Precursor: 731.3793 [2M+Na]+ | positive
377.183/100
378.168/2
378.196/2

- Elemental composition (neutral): C21H26N2O3
- Which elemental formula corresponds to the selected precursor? C42H52N4NaO6+
- MS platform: Bruker timsTOF Pro 2
- Collision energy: 20 eV
- Collision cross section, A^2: 263.7
